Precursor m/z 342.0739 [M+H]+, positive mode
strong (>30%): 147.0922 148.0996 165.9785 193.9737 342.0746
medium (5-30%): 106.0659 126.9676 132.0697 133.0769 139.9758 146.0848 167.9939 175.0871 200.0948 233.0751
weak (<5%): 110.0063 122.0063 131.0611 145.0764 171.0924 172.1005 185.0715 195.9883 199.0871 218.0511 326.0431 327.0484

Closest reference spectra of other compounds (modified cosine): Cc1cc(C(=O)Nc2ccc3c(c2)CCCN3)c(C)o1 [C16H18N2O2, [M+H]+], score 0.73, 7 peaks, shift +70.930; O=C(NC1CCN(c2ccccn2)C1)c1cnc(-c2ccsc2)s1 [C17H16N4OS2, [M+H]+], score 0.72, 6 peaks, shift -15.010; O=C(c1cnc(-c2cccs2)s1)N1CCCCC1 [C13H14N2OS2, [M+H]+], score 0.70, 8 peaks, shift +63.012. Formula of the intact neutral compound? C17H15N3OS2. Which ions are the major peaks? 193.9737 C8H4NOS2+, 165.9785 C7H4NS2+, 148.0996 C9H12N2+, 147.0922 C9H11N2+, 133.0769 C8H9N2+. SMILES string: n1cc(C(=O)N2CCN(C)c3ccccc32)sc1-c1cccs1. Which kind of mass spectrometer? Bruker timsTOF Pro 2. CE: 40 eV. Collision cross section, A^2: 178.1.
